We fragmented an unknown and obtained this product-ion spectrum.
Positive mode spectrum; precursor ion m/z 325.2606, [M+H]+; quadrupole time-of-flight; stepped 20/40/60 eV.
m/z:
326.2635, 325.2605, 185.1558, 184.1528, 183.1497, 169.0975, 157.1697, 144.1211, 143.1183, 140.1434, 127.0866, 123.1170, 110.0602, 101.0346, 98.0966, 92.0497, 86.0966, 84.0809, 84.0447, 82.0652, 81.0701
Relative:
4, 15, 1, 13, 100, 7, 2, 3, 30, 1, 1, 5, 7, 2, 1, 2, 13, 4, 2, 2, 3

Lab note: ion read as [M+H]+, so M = 325.2606 - 1.0073 = 324.2533 Da.
10 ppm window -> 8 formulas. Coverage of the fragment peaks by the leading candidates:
C17H32N4O2 +2.5 ppm, 89%
C10H29FN10O +7.2 ppm, 24%
C22H32N2 -9.9 ppm, 15%
We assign C17H32N4O2, which fits the MS/MS peaks best (+2.5 ppm; RDBE = 4).
Subformula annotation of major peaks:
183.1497 C10H19N2O+, loss of C7H14N2O
169.0975 C8H13N2O2+, loss of C9H20N2
143.1183 C7H15N2O+, loss of C10H18N2O
110.0602 C6H8NO+, loss of C11H25N3O
86.0966 C5H12N+, loss of C12H21N3O2
Proposed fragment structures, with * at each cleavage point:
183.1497 *C(=O)NC1CC(C)(C)NC(C)(C)C1
169.0975 *C(=O)NCC(=O)N1CCCCC1
143.1183 *NCC(=O)N1CCCCC1
110.0602 *C(=O)N1CCCCC1
Spectrum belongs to 1-[2-oxo-2-(piperidin-1-yl)ethyl]-3-(2,2,6,6-tetramethylpiperidin-4-yl)urea (C17H32N4O2); structure given as CC1(C)CC(NC(=O)NCC(=O)N2CCCCC2)CC(C)(C)N1.
